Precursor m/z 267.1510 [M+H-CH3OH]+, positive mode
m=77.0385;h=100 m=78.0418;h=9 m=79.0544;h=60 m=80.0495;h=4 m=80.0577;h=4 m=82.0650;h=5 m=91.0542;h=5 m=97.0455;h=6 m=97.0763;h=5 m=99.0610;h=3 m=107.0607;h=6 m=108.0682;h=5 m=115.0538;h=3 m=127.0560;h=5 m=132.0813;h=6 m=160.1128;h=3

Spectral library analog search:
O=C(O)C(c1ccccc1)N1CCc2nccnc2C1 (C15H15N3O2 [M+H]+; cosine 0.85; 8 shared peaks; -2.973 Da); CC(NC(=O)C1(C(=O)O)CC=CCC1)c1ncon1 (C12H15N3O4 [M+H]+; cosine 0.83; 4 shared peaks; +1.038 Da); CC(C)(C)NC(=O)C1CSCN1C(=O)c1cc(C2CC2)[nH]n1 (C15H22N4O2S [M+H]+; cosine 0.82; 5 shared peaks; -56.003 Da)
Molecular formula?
C15H23FN2O3
Major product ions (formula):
132.0813 C9H10N+; 108.0682 C6H8N2+; 107.0607 C6H7N2+; 97.0763 C5H9N2+; 97.0455 C6H6F+; 91.0542 C7H7+; 79.0544 C6H7+; 77.0385 C6H5+
Structure, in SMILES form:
CNC(=O)C1(COC)CCCN1C(=O)C(F)=C1CCCC1
Which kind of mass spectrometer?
Bruker timsTOF Pro 2
Energy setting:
60 eV
CCS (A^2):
159.4
